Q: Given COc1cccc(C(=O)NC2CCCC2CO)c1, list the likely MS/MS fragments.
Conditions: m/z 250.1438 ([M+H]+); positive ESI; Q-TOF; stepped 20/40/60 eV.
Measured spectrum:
**> 30 %** 107.0499 [C7H7O+]	135.0452 [C8H7O2+]
**5–30 %** 77.0393 [C6H5+]	81.0705 [C6H9+]	92.0263 [C6H4O+]	152.0715 [C8H10NO2+]	232.1339 [C14H18NO2+]	250.1443 [C14H20NO3+]
CCS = 158.9
